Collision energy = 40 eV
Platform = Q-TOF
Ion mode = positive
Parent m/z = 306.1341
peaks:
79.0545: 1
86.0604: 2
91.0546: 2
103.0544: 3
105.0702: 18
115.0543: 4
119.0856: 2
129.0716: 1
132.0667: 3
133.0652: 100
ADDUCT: [M+H]+
FORMULA: C16H19NO5
SMILES: O=C(O)C1CN(C(=O)CC2OCCc3ccccc32)CCO1
